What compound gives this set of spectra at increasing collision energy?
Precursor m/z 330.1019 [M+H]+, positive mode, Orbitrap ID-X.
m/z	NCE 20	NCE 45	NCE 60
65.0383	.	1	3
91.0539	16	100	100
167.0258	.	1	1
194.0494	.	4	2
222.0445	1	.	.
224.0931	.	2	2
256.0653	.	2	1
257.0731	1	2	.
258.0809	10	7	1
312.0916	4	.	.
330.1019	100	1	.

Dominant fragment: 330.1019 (C15H16N5O2S+) at low energy, 91.0539 (C7H7+) at high energy.
FRAGMENTS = 91.0539 C7H7+
FORMULA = C15H15N5O2S
SMILES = CC(Sc1nc2c(N)ncnc2n1Cc1ccccc1)C(=O)O
